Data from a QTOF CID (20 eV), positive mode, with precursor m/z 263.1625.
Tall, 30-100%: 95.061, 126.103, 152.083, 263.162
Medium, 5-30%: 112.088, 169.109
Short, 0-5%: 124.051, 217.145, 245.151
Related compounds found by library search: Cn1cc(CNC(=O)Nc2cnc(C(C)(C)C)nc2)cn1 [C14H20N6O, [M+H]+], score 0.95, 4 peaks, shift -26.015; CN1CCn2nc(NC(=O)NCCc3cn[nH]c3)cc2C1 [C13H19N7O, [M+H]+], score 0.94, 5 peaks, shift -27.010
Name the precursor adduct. [M+H]+
Mass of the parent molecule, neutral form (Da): 262.1542
Which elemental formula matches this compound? C12H18N6O
Assigned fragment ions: 169.109 C7H13N4O+, 152.083 C7H10N3O+, 126.103 C6H12N3+, 112.088 C5H10N3+, 95.061 C5H7N2+
Putative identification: 3-(5-ethyl-1-methyl-1H-pyrazol-3-yl)-1-[2-(1H-pyrazol-4-yl)ethyl]urea
Give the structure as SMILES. CCc1cc(NC(=O)NCCc2cn[nH]c2)nn1C
